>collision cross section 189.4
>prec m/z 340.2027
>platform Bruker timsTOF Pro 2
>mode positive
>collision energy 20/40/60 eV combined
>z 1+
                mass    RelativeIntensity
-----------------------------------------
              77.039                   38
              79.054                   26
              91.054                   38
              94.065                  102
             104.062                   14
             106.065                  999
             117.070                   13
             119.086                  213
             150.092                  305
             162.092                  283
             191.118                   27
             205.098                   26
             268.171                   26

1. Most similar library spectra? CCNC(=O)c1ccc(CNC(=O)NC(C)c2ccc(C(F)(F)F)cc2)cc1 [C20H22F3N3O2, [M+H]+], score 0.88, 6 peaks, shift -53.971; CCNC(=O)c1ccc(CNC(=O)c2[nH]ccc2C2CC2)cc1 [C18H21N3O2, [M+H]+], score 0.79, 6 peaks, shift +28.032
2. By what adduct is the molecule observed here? [M+H]+
3. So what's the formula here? C20H25N3O2
4. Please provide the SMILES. CCNC(=O)c1ccc(CNC(=O)NCc2ccc(CC)cc2)cc1
5. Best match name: N-ethyl-4-[({[(4-ethylphenyl)methyl]carbamoyl}amino)methyl]benzamide
